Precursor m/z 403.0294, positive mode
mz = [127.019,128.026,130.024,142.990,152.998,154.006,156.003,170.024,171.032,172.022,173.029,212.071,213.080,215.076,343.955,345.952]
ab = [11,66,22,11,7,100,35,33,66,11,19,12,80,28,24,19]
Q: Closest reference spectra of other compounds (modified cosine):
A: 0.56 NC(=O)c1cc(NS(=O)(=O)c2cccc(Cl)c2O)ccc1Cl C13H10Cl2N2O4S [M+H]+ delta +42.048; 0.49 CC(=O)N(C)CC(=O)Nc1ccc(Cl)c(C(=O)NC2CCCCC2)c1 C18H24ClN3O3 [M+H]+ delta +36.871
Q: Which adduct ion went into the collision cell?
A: [M+H]+
Q: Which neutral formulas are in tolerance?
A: C14H21Cl2O5PS (-0.8 ppm), C16H16Cl2N2O4S (+3.3 ppm), C16H15FO7S2 (-5.5 ppm), C13H17Cl2F5O2S (-6.3 ppm), C20H12F2O3S2 (+6.3 ppm); 274 CHNOPSFCl formulas within 10 ppm
Q: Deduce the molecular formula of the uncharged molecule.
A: C16H16Cl2N2O4S
Q: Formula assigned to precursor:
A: C16H17Cl2N2O4S+
Q: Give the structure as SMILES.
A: c1(Cl)cccc(S(=O)(=O)Nc2cc(C(=O)NC(C)C)ccc2Cl)c1O
Q: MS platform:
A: Bruker timsTOF Pro 2
Q: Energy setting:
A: 40 eV
Q: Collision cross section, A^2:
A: 180.0
